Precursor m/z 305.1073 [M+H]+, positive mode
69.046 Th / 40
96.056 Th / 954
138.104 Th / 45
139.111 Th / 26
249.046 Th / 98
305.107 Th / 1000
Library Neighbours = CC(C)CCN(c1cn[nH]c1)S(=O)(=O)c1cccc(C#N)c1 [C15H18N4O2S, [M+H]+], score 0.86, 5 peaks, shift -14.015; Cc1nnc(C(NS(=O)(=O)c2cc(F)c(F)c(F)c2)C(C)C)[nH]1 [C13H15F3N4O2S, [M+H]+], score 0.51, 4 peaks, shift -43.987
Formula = C14H16N4O2S
Precursor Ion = C14H17N4O2S+
Rdbe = 9
Smiles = CC(C)CN(c1cn[nH]c1)S(=O)(=O)c1cccc(C#N)c1
Instrument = Bruker timsTOF Pro 2
Collision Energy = 20/40/60 eV combined
Ccs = 178.4
